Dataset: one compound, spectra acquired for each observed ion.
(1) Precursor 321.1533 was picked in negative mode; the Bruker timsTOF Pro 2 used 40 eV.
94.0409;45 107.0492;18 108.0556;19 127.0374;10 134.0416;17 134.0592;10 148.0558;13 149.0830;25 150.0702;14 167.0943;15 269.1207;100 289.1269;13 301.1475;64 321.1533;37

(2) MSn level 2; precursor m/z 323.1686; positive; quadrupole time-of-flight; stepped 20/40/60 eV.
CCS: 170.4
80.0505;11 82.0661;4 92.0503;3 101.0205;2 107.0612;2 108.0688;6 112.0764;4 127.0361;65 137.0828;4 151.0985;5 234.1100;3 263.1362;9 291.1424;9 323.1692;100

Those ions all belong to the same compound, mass 322.1606 from 321.1533 as [M-H]-, 322.1613 from 323.1686 as [M+H]+.
Identify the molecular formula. C16H20F2N4O. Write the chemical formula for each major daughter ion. from the [M+H]+ precursor, 291.1424 C15H17F2N4+; 127.0361 C7H5F2+; 112.0764 C6H10NO+; 82.0661 C5H8N+. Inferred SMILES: COC1CN(CCCc2c(F)cccc2F)CC1c1c[nH]nn1. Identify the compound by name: 4-[(3S,4S)-1-[3-(2,6-difluorophenyl)propyl]-4-methoxypyrrolidin-3-yl]-1H-1,2,3-triazole.
